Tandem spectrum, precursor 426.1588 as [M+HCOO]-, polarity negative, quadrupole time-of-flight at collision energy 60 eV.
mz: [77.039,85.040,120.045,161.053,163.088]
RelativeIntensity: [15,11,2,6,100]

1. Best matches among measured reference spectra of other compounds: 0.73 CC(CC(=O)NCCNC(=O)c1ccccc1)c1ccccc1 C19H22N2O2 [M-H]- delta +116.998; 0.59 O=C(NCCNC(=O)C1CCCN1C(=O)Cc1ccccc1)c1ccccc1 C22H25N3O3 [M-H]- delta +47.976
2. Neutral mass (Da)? 381.1601
3. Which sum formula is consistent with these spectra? C20H20FN5O2
4. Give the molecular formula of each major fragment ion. 163.088 C9H11N2O-; 161.053 C9H6FN2-; 85.040 C3H5N2O-; 77.039 C6H5-
5. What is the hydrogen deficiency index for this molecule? 13
6. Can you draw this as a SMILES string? O=C(NCCNC(=O)c1ccccc1)NCc1ccc(-n2ccnc2)c(F)c1
